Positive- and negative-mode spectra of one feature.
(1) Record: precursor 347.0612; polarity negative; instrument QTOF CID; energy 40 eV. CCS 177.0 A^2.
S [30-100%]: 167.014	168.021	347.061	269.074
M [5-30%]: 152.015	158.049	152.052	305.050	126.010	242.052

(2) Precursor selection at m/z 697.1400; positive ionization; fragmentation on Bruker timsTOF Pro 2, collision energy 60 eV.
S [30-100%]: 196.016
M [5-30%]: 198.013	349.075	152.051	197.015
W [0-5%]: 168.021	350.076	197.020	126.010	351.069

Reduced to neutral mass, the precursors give 348.0685 from 347.0612 as [M-H]-, 348.0664 from 697.1400 as [2M+H]+.
Formula: C17H14ClFN2O3
Fragments: from the [2M+H]+ precursor, 349.075 C17H15ClFN2O3+; 196.016 C9H7ClNO2+; 168.021 C8H7ClNO+; 152.051 C8H7FNO+
Smiles: CC(=O)Nc1ccc(Cl)c(C(=O)N2CCOc3ccc(F)cc32)c1
